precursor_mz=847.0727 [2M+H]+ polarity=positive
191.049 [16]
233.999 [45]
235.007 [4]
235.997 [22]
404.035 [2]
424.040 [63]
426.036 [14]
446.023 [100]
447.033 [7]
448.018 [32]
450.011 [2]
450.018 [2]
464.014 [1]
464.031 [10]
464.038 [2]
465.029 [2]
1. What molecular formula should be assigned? C17H14ClF4NO3S
2. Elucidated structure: CC(NC(=O)c1cc(S(C)(=O)=O)ccc1Cl)(c1ccc(F)cc1)C(F)(F)F
3. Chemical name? 2-chloro-5-methanesulfonyl-N-[1,1,1-trifluoro-2-(4-fluorophenyl)propan-2-yl]benzamide
4. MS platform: Bruker timsTOF Pro 2
5. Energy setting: 40 eV
6. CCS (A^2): 243.8
